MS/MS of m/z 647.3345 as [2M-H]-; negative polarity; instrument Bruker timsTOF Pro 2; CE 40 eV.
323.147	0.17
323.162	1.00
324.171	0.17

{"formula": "C17H20N6O"}
